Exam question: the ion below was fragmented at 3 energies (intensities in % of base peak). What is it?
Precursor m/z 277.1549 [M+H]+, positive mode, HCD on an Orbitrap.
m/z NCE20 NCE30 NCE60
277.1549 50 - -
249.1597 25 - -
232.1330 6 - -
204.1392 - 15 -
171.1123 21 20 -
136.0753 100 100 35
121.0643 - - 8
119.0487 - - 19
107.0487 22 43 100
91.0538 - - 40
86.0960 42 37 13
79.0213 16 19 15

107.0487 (C7H7O+) becomes the base peak at high energy, while 136.0753 (C8H10NO+) holds that role at low energy.
Q: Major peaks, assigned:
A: 249.1597 C14H21N2O2+; 204.1392 C13H18NO+; 171.1123 C8H15N2O2+; 136.0753 C8H10NO+; 119.0487 C8H7O+; 107.0487 C7H7O+; 91.0538 C7H7+; 86.0960 C5H12N+
Q: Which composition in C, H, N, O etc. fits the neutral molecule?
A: C15H20N2O3
Q: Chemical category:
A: Organic acids and derivatives / Carboxylic acids and derivatives
Q: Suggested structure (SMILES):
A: CC(C)CC1NC(=O)C(Cc2ccc(O)cc2)NC1=O
Q: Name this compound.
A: cyclo(L-Tyr-L-Leu)
